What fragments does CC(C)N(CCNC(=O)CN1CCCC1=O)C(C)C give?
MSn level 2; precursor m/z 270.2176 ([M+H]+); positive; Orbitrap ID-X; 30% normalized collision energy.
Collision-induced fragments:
270.217:18[C14H28N3O2+] 228.170:5[C11H22N3O2+] 169.097:100[C8H13N2O2+] 128.143:7[C8H18N+] 102.128:5[C6H16N+] 98.060:26[C5H8NO+] 86.096:2[C5H12N+]
